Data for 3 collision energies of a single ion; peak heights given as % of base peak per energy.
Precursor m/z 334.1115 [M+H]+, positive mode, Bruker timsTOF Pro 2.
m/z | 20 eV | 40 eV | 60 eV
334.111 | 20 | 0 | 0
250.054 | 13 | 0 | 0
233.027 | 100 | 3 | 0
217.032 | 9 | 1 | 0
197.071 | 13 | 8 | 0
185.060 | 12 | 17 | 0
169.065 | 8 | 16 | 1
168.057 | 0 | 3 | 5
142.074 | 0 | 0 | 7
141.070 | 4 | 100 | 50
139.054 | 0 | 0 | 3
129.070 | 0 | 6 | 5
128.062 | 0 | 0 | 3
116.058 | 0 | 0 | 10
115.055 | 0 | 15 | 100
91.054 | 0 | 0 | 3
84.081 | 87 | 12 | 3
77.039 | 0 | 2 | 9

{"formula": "C17H19NO4S", "smiles": "O=S(=O)(NCC1CCCO1)c1ccc(Oc2ccccc2)cc1", "name": "N-[(oxolan-2-yl)methyl]-4-phenoxybenzene-1-sulfonamide"}
